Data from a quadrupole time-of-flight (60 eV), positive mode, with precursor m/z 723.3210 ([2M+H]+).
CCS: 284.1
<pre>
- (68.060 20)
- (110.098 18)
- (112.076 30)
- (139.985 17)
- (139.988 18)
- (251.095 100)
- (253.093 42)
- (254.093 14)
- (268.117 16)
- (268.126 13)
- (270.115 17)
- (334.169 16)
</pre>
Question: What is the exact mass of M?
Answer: 361.1557
Question: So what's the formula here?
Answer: C19H24ClN3O2
Question: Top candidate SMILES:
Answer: O=C(NC1CCCCCN(C(=O)c2ccncc2Cl)C1)C1CC12CC2
